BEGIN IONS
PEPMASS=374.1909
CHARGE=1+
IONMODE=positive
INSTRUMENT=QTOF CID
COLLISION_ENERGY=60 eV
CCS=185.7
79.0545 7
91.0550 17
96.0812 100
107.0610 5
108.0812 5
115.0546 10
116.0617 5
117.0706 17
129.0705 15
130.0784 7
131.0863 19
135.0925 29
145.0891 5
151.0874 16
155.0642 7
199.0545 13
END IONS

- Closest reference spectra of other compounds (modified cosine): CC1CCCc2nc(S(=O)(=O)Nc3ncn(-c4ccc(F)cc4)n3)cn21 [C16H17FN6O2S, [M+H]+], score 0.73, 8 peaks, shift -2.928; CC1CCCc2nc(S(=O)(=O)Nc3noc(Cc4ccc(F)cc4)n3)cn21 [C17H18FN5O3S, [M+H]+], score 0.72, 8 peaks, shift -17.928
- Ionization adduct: [M+H]+
- Chemical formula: C20H27N3O2S
- Best-matching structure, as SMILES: CCc1ccc(C2CCN(S(=O)(=O)c3cn4c(n3)CCCC4C)C2)cc1
- Structure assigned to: 3-(4-ethylphenyl)-1-({5-methyl-5H,6H,7H,8H-imidazo[1,2-a]pyridin-2-yl}sulfonyl)pyrrolidine
